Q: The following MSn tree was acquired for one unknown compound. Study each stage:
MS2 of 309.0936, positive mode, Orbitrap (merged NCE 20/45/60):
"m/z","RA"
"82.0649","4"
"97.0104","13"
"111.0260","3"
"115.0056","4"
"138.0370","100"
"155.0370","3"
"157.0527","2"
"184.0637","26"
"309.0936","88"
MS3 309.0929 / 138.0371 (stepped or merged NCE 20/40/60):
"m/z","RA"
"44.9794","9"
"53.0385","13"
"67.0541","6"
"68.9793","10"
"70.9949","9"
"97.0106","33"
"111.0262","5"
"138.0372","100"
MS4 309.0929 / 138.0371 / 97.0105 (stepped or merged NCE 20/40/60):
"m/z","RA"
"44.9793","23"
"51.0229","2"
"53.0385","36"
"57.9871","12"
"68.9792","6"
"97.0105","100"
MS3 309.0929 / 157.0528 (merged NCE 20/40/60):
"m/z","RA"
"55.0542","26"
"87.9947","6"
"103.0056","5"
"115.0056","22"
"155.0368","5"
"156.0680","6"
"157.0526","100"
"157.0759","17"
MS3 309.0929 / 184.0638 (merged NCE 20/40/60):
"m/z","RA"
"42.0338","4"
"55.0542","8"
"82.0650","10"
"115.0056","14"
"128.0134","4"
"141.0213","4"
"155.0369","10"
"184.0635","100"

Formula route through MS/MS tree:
C14H18ClN4S+, minus C7H10ClN3 gives C7H8NS+, minus C2H3N gives C5H5S+
C14H18ClN4S+, minus C7H8N2S gives C7H10ClN2+
C14H18ClN4S+, minus C6H7NS gives C8H11ClN3+
Question: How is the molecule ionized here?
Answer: [M+H]+
Question: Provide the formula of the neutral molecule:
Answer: C14H17ClN4S
Question: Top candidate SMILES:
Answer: N1(Cc2nc3c(s2)CCC3)CC(Cn2cc(Cl)cn2)C1
